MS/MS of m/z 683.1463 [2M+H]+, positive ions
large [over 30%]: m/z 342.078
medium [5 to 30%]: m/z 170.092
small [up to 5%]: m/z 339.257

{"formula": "C15H17Cl2N3O2", "fragments": "170.092 C7H12N3O2+", "groups": "lactam; tertiary amine; benzene ring; piperazine; aryl chloride", "smiles": "CC(c1ccc(Cl)c(Cl)c1)N1CCN2C(=O)C(=O)NCC2C1", "instrument": "Bruker timsTOF Pro 2", "collision_energy": "20 eV", "ccs": "257.1"}
